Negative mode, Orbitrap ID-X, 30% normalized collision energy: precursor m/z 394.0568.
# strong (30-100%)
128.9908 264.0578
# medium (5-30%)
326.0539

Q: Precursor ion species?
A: [M-H]-
Q: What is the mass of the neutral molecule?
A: 395.0648
Q: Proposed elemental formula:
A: C18H13ClF3N3O2
